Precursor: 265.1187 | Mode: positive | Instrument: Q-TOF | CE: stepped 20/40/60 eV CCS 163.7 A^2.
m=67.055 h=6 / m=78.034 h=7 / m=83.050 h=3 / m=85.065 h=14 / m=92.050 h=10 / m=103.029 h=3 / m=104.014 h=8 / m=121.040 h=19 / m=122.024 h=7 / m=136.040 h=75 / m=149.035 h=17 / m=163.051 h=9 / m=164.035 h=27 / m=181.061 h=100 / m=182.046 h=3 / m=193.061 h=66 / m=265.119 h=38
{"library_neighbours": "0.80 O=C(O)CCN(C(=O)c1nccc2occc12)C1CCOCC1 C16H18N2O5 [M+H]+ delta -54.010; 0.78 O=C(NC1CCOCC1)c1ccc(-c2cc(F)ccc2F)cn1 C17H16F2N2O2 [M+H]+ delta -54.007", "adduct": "[M+H]+", "neutral_mass": "264.1110", "candidate_formulas": "C13H16N2O4 (+1.6 ppm), C8H17ClN6O2 (+4.8 ppm), C7H17N6O3P (+5.5 ppm); 17 CHNOPSFCl formulas within 10 ppm", "formula": "C13H16N2O4", "fragments": "193.061 C9H9N2O3+; 181.061 C8H9N2O3+; 164.035 C8H6NO3+; 149.035 C7H5N2O2+; 136.040 C7H6NO2+; 121.040 C6H5N2O+; 92.050 C6H6N+; 85.065 C5H9O+", "smiles": "COC(=O)c1cccc(C(=O)NC2CCOCC2)n1"}
